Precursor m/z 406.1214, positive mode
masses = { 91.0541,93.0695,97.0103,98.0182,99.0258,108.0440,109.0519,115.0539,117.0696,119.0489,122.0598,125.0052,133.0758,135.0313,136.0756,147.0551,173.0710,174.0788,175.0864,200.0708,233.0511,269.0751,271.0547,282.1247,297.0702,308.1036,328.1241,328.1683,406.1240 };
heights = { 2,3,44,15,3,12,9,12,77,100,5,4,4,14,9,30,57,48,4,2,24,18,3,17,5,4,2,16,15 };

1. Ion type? [M+H]+
2. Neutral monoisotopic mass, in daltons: 405.1147
3. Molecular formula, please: C22H19N3O3S
4. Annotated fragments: 282.1247 C16H16N3O2+, 233.0511 C12H11NO2S+, 174.0788 C10H10N2O+, 173.0710 C10H9N2O+, 147.0551 C8H7N2O+, 119.0489 C8H7O+, 98.0182 C5H6S+, 97.0103 C5H5S+
5. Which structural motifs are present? amide, benzene ring, thiophene
6. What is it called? N-(4-{[5-(2-METHYLPHENYL)-1,3,4-OXADIAZOL-2-YL]METHOXY}PHENYL)-2-(THIOPHEN-2-YL)ACETAMIDE
7. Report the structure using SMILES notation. Cc1ccccc1-c1nnc(COc2ccc(NC(=O)Cc3cccs3)cc2)o1
8. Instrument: Orbitrap ID-X
9. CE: NCE 30%
